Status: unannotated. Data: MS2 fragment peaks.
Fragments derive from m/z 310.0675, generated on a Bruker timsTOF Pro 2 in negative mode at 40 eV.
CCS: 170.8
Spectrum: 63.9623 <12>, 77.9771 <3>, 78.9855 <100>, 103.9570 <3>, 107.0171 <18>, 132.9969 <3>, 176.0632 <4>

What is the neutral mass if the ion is [M-H]-? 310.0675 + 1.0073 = 311.0748 Da.
The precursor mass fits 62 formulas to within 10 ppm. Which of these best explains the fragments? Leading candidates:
C14H18NO3PS +0.9 ppm, 100%
C13H14FN3O3S +2.5 ppm, 100%
C11H19FNO4PS -2.8 ppm, 100%
Both C13H14FN3O3S and C14H18NO3PS annotate the same product ions, yet the formula is C13H14FN3O3S (+2.5 ppm, RDBE 8).
Diagnostic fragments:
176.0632 C9H7FN3-, loss of C4H6O3S
132.9969 C4H5O3S-, loss of C9H8FN3
107.0171 C3H7O2S-, loss of C10H6FN3O
78.9855 CH3O2S-, loss of C12H10FN3O
63.9623 O2S-, loss of C13H13FN3O
Matched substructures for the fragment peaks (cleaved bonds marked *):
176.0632 *Nc1ccc(-n2cccn2)c(F)c1
132.9969 *C(=O)CS(=O)(=O)CC
107.0171 *CS(=O)(=O)CC
Result: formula C13H14FN3O3S, SMILES CCS(=O)(=O)CC(=O)Nc1ccc(-n2cccn2)c(F)c1
